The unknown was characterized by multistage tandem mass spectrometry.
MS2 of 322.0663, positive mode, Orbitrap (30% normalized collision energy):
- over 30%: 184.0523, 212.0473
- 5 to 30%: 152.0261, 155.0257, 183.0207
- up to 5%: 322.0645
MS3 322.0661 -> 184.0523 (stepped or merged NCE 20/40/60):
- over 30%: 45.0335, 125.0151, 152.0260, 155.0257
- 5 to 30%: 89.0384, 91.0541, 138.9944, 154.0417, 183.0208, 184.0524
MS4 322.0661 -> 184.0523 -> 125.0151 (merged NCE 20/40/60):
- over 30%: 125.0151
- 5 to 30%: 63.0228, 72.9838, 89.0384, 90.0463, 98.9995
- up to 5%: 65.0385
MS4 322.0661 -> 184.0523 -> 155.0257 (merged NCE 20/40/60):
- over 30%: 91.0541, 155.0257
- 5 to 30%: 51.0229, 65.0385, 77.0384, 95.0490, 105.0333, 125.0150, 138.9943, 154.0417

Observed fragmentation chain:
C16H17ClNO2S+ -(C7H6OS)-> C9H11ClNO+ -(C2H5NO)-> C7H6Cl+
C16H17ClNO2S+ -(C7H6OS)-> C9H11ClNO+ -(CH3N)-> C8H8ClO+
Which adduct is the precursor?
[M+H]+
Formula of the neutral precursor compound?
C16H16ClNO2S
Elucidated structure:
COC(=O)C(c1ccccc1Cl)N1CCc2ccsc2C1
